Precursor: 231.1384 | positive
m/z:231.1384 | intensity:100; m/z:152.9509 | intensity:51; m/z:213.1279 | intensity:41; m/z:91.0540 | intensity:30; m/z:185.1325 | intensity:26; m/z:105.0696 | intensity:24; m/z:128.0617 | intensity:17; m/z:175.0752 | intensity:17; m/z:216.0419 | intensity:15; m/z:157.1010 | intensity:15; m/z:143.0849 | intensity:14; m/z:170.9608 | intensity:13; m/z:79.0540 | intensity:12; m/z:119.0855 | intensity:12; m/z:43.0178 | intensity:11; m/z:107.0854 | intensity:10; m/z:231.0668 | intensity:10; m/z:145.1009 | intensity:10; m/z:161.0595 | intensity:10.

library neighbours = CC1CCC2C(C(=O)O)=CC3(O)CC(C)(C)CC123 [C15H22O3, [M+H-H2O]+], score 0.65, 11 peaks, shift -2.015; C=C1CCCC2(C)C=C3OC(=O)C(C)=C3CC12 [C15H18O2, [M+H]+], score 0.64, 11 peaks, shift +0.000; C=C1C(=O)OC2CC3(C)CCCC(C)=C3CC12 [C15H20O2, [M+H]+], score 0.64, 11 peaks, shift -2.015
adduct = [M+H-2H2O]+
formula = C15H22O4
class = Prenol lipids / Terpene lactones
np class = Terpenoids; Sesquiterpenoids
smiles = CC1=C2CC3C(CCC3(C)O)C(C)(O)CC2OC1=O
name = Zedoalactone c
main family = Zingiberaceae
instrument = Orbitrap ID-X
collision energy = stepped or merged NCE 20/30/60
